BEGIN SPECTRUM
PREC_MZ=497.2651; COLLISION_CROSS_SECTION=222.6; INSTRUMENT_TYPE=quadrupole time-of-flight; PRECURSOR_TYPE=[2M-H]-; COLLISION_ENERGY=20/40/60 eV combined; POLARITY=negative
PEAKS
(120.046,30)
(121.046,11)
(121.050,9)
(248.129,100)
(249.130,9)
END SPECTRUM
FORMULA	C14H19NO3
SMILES	CC(C)(NC(=O)c1ccccc1)C(C)(C)C(=O)O
